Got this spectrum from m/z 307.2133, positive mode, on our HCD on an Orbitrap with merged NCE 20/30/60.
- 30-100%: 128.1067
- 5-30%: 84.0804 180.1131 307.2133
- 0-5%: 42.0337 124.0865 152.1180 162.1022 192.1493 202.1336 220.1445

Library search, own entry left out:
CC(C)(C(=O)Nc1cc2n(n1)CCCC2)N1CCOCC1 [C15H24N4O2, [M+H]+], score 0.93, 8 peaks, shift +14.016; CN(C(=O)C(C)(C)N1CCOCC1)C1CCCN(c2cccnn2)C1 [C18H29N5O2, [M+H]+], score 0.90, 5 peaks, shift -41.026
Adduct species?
[M+H]+
What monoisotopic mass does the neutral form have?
306.2056
Which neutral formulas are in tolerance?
C16H26N4O2 (+1.5 ppm), C16H34OS2 (+3.0 ppm), C14H31N2O3P (-3.9 ppm), C15H31ClN2O2 (-4.5 ppm); 7 CHNOPSFCl formulas within 5 ppm
Write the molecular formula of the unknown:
C16H26N4O2
Determine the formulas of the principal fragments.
220.1445 C12H18N3O+; 202.1336 C12H16N3+; 192.1493 C11H18N3+; 180.1131 C9H14N3O+; 162.1022 C9H12N3+; 128.1067 C7H14NO+; 84.0804 C5H10N+
Which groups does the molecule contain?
amide, tertiary amine, morpholine, pyrazole
Give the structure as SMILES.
CC(C)(C(=O)Nc1cc(C2CCCC2)[nH]n1)N1CCOCC1
